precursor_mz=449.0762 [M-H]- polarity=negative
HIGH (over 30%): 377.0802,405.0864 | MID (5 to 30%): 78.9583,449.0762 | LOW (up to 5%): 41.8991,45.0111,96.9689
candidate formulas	C15H16ClN10O3P (+0.4 ppm), C22H16ClFN6S (+1.1 ppm), C17H16FN6O6P (-4.0 ppm); 191 CHNOPSFCl formulas within 5 ppm
formula	C17H16FN6O6P
fragments	405.0864 C16H15FN6O4P-
neutral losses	CO2 (carbon dioxide) to 405.0864
groups	phosphate, carbamate, benzene ring, pyridine, aryl fluoride
smiles	Cn1nnc(-c2ccc(-c3ccc(N4CC(COP(=O)(O)O)OC4=O)cc3F)cn2)n1
name	Tedizolid phosphate
instrument	Orbitrap ID-X
collision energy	NCE 15
